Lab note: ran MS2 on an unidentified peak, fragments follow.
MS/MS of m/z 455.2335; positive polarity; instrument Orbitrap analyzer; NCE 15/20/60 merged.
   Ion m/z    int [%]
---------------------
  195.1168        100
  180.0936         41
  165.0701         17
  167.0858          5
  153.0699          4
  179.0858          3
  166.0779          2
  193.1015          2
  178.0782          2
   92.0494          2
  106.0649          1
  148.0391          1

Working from [M+H]+: M = 455.2335 - 1.0073 = 454.2262 Da.
formula_candidates=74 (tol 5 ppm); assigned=C29H30N2O3; error=+1.3 ppm; rdbe=16
Product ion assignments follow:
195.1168 C15H15+, loss of C14H16N2O3
180.0936 C14H12+, loss of C15H19N2O3
Hence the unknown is c1cccc(C(NC(=O)Cc2ccc(OCc3c(C)noc3C)cc2)c2ccc(C)cc2C)c1, corresponding to C29H30N2O3.
